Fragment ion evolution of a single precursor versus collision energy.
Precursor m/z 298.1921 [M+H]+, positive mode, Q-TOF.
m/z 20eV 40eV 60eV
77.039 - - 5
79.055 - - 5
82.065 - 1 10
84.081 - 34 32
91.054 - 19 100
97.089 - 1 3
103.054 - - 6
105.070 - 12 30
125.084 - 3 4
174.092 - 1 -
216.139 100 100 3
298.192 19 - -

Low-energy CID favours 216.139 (C14H18NO+), whereas high-energy CID favours 91.054 (C7H7+).
fragments: 216.139 C14H18NO+, 105.070 C8H9+, 91.054 C7H7+, 84.081 C5H10N+, 82.065 C5H8N+
formula: C18H23N3O
smiles: Cc1nccn1CC1CCCN1C(=O)CCc1ccccc1
